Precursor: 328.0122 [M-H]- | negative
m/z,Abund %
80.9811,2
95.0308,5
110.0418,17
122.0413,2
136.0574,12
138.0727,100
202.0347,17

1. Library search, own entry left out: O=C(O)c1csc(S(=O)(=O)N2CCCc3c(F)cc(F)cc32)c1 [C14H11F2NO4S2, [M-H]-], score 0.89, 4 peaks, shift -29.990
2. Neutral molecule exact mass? 329.0192
3. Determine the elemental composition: C13H12FNO4S2
4. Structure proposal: CCN(c1cccc(F)c1)S(=O)(=O)c1cc(C(=O)O)cs1
5. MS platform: Bruker timsTOF Pro 2
6. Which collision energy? stepped 20/40/60 eV
7. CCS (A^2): 172.5
